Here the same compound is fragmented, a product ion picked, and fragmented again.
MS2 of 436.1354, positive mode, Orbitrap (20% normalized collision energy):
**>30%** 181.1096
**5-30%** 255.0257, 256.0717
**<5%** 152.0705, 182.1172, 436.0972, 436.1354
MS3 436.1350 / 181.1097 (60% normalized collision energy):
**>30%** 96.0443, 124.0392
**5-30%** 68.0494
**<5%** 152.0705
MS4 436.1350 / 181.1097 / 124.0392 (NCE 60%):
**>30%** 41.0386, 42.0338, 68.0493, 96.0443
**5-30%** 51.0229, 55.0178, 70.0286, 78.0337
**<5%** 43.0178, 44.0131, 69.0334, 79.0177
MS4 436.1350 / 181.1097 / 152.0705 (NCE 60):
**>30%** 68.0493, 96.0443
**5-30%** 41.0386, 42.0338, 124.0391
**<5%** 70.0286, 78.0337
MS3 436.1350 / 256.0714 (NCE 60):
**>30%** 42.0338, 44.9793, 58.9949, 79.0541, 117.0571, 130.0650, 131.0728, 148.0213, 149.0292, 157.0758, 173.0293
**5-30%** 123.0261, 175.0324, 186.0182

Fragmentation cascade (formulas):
C20H26N3O4S2+, minus C10H11N2O2S2 gives C10H15NO2+, minus C2H5 gives C8H10NO2+
Question: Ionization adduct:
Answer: [M+H]+
Question: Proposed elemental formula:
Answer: C20H25N3O4S2
Question: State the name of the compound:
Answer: N-(2,5-diethoxyphenyl)-2,5-dimethyl-4-(3-methyl-1H-pyrazol-5-yl)thiophene-3-sulfonamide
Question: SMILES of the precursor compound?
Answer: O(CC)c1ccc(OCC)c(NS(=O)(=O)c2c(C)sc(C)c2-c2cc(C)[nH]n2)c1
